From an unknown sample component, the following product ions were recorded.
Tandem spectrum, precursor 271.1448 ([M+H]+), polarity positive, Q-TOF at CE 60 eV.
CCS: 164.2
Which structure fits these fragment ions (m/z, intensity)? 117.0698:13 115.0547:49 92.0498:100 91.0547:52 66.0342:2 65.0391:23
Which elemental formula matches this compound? C16H18N2O2. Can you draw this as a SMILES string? Cc1cccc(C(=O)NCC(O)Cc2ccccc2)n1.
